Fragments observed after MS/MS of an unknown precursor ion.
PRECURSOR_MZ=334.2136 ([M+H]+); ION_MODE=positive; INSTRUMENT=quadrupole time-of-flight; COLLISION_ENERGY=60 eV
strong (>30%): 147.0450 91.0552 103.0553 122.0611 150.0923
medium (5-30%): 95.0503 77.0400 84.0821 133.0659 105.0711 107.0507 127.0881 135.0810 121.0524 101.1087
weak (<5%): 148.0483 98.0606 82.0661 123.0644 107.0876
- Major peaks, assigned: 147.0450 C9H7O2+; 103.0553 C8H7+; 91.0552 C7H7+
- Propose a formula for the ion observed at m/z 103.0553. C8H7+
- Key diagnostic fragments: 91.0552 = benzyl/tropylium; 77.0400 = phenyl
- Give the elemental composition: C18H27N3O3
- Which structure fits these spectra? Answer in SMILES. CCOc1ccccc1C(CC(=O)N1CCC(CN)C1)NC(C)=O
